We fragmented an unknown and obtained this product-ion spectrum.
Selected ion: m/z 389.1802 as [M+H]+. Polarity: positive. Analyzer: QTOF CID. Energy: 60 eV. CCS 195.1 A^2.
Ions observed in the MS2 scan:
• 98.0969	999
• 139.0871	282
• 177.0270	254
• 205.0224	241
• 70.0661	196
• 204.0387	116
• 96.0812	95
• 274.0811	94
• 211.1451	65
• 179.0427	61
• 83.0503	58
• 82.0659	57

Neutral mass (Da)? 388.1722. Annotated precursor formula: C17H24F3N4O3+. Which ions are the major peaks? 274.0811 C11H11F3N3O2+; 205.0224 C7H4F3N2O2+; 204.0387 C7H5F3N3O+; 177.0270 C6H4F3N2O+; 139.0871 C7H11N2O+; 98.0969 C6H12N+; 96.0812 C6H10N+; 70.0661 C4H8N+. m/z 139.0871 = C7H11N2O+. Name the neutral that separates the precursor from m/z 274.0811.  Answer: C6H13NO. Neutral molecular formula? C17H23F3N4O3. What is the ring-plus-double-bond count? 7. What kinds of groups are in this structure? amide, tertiary amine, piperidine, trifluoromethyl. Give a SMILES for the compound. O=C(NC1CCN(CC2CCOC2)CC1)c1ccc(OCC(F)(F)F)nn1.
